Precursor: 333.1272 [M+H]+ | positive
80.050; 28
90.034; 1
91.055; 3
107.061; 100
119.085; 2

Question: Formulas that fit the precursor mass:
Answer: C17H20N2O3S (+1.4 ppm), C14H19ClF2N4O (-4.9 ppm), C10H17FN8O2S (+6.0 ppm), C9H25ClN6OS2 (-6.2 ppm), C12H24ClF2N2O2P (-9.9 ppm); 72 CHNOPSFCl formulas within 10 ppm
Question: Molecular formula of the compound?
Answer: C17H20N2O3S
Question: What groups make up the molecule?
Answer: amide; aniline nitrogen; sulfonamide; benzene ring
Question: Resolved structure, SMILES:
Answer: CC(=O)Nc1ccc(NS(=O)(=O)c2c(C)cc(C)cc2C)cc1
Question: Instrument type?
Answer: Bruker timsTOF Pro 2
Question: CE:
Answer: 60 eV
Question: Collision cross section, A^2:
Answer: 186.1
